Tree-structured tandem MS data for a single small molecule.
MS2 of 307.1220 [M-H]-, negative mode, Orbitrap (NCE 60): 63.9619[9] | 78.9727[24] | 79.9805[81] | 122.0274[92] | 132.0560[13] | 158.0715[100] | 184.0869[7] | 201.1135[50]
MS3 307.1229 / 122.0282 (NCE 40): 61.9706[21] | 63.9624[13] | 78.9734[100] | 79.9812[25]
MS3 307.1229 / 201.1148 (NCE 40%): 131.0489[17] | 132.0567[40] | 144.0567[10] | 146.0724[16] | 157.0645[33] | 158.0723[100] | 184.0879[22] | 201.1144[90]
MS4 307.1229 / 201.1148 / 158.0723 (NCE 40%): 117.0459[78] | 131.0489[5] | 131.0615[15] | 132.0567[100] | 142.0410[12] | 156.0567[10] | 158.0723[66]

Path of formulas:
C14H19N4O2S-, minus C11H11N3 gives C3H8NO2S-
C14H19N4O2S-, minus C3H6O2S gives C11H13N4-, minus C2H5N gives C9H8N3-
Q: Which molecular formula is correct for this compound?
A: C14H20N4O2S
Q: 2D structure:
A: CCCS(=O)(=O)N1CCN(c2nc3ccccc3[nH]2)CC1
